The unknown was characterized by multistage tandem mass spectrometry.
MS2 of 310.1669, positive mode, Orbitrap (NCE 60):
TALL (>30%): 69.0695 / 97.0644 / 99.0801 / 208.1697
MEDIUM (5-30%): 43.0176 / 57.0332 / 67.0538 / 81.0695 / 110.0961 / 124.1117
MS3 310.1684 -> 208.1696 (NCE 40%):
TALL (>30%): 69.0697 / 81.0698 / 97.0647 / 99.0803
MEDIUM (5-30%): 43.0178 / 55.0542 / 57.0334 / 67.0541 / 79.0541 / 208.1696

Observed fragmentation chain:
C16H25ClN3O+ -(C3H3ClN2)-> C13H22NO+
ADDUCT	[M+H]+
FORMULA	C16H24ClN3O
SMILES	Clc1cnn(C2CC3CCC(C2)N3CC2CCOCC2)c1
